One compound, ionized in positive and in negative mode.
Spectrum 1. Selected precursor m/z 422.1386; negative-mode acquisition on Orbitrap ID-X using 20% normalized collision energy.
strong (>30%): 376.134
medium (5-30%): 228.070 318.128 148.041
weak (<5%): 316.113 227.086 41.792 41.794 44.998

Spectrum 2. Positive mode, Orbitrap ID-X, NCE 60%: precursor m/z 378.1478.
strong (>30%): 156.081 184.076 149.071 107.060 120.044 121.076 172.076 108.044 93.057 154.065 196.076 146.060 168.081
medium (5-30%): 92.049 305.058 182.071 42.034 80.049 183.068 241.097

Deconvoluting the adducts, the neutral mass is 377.1404 from 422.1386 as [M+HCOO]-; 377.1405 from 378.1478 as [M+H]+.
Formula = C18H23N3O4S
Fragments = from the [M+H]+ precursor, 149.071 C8H9N2O+, 121.076 C7H9N2+, 120.044 C7H6NO+, 107.060 C6H7N2+, 93.057 C6H7N+
Smiles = CCC(C)NS(=O)(=O)c1ccc(OCC(=O)NCc2ccncc2)cc1
